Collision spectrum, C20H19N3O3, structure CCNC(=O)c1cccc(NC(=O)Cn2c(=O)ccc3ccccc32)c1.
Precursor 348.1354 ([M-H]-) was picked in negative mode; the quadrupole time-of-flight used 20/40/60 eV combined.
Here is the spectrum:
high: 144.0455 [C9H6NO-] 189.0670 [C10H9N2O2-] 348.1361 [C20H18N3O3-]
mid: 92.0514 [C6H6N-] 118.0300 [C7H4NO-] 128.0509 [C9H6N-] 158.0613 [C10H8NO-] 163.0878 [C9H11N2O-] 184.0403 [C11H6NO2-]
low: 116.0511 [C8H6N-]
